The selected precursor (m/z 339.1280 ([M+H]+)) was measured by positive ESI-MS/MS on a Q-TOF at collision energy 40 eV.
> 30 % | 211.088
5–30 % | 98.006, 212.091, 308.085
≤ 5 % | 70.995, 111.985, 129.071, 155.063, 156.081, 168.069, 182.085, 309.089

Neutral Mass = 338.1201
Formula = C18H18N4OS
Groups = amide; benzene ring; pyrazole; thiazole
Smiles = CN(Cc1cscn1)C(=O)c1cc(C2CC2)nn1-c1ccccc1
Name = 3-cyclopropyl-N-methyl-1-phenyl-N-[(1,3-thiazol-4-yl)methyl]-1H-pyrazole-5-carboxamide
